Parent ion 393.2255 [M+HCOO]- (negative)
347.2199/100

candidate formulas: C17H28N6O2 (-0.2 ppm), C12H29ClN10 (+2.2 ppm), C12H28F4N6O (+3.5 ppm), C22H33FS (-4.0 ppm); 10 CHNOPSFCl formulas within 5 ppm
formula: C17H28N6O2
fragments: 347.2199 C17H27N6O2-
smiles: C(CC)C(=O)NCC(=O)Nc1c(C)nc(N2CCN(C)CC2)nc1C
instrument: Orbitrap ID-X
collision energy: NCE 15%
